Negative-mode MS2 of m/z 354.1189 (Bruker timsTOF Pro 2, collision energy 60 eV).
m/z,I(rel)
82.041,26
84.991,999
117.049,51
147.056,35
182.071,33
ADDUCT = [M-H]-
CANDIDATE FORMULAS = C15H16F3N5O2 (+1.6 ppm), C10H17ClF3N9 (+4.0 ppm), C11H22ClF4N3O3 (-6.8 ppm); 76 CHNOPSFCl formulas within 10 ppm
FORMULA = C15H16F3N5O2
SMILES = Cn1nncc1C(=O)NC1CCN(c2cccc(OC(F)(F)F)c2)C1
NAME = 1-methyl-N-{1-[3-(trifluoromethoxy)phenyl]pyrrolidin-3-yl}-1H-1,2,3-triazole-5-carboxamide
